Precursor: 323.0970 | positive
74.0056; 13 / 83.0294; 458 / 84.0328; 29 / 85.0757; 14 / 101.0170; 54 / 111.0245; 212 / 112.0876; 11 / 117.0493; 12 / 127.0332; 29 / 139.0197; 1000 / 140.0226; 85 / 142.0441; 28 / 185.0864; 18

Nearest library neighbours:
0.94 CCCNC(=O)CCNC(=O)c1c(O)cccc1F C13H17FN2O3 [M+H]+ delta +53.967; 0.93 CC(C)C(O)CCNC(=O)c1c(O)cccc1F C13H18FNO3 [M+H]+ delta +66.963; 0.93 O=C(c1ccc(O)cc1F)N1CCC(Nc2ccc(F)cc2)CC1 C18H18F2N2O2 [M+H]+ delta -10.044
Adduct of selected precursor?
[M+H]+
Formula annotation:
C14H15FN4O2S
What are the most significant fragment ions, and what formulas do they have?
139.0197 C7H4FO2+; 111.0245 C6H4FO+; 83.0294 C5H4F+
How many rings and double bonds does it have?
9
Groups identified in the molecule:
amide; phenol; benzene ring; piperazine; aryl fluoride
Translate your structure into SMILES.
Cc1nsc(N2CCN(C(=O)c3ccc(O)cc3F)CC2)n1
Which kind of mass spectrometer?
Bruker timsTOF Pro 2
Energy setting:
60 eV
Collision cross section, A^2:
173.2
